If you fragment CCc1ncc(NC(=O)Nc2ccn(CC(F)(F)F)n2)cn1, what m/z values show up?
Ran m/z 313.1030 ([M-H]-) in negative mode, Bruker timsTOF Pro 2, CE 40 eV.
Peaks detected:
abundant (above 30% of base peak) | 122.072 [C6H8N3-]
less abundant (5-30%) | 81.034; 96.026; 107.049
low abundance (below 5%) | 95.062 [C5H7N2-]; 170.017 [C6H2F2N3O-]
CCS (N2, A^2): 173.6
